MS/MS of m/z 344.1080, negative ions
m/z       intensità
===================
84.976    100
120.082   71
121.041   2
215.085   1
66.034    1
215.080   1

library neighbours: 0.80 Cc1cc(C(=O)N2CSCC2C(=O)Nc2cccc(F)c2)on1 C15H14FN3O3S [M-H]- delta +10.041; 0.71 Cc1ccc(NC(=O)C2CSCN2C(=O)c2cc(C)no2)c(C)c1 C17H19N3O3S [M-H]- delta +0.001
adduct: [M-H]-
neutral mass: 345.1147
candidate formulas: C12H22F3N3OS2 (-1.1 ppm), C17H19N3O3S (+1.6 ppm), C14H17F2N3O5 (+4.8 ppm), C14H20F5NOS (-9.6 ppm); 73 CHNOPSFCl formulas within 10 ppm
formula: C17H19N3O3S
groups: amide; thioether; benzene ring
smiles: Cc1cc(C(=O)N2CSCC2C(=O)Nc2cccc(C)c2C)on1
instrument: Bruker timsTOF Pro 2
collision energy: 60 eV
ccs: 181.6
